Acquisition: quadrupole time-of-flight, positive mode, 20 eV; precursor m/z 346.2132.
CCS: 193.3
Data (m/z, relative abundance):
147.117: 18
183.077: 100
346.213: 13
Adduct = [M+H]+
Formula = C19H27N3O3
Precursor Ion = C19H28N3O3+
Fragments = 183.077 C8H11N2O3+, 147.117 C11H15+
Smiles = CC(C)(C)c1ccc(CNCc2cn(CCOC)c(=O)[nH]c2=O)cc1
